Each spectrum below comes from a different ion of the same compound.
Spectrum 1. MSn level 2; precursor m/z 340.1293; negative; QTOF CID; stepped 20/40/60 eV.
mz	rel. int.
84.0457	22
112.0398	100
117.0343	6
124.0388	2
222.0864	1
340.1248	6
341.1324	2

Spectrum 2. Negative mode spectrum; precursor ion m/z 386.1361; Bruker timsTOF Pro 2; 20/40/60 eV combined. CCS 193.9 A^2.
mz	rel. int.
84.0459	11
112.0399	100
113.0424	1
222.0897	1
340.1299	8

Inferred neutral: 341.1366 from 340.1293 as [M-H]-, 341.1379 from 386.1361 as [M+HCOO]-
formula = C18H19N3O4
fragments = from the [M-H]- precursor, 117.0343 C8H5O-; 112.0398 C5H6NO2-; 84.0457 C4H6NO-
smiles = CNC(=O)C1CC(=O)N(C2CN(C(=O)c3cc4ccccc4o3)C2)C1
